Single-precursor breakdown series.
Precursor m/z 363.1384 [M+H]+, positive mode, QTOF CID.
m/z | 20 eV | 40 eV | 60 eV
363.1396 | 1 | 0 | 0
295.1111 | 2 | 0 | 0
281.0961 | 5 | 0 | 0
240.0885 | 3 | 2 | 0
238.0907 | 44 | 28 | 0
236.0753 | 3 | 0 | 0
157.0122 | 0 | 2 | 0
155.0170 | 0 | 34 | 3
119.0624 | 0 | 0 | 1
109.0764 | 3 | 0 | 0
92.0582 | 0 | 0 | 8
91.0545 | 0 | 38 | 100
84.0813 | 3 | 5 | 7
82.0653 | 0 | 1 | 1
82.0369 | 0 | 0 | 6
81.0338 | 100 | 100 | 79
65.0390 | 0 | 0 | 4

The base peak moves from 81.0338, C5H5O+, at the lowest energy to 91.0545, C7H7+, at the highest.
Which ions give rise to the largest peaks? 238.0907 C12H16NO2S+; 155.0170 C7H7O2S+; 91.0545 C7H7+; 81.0338 C5H5O+. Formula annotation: C18H22N2O4S. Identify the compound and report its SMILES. Cc1ccc(S(=O)(=O)N2CCCCC2C(=O)NCc2ccco2)cc1.
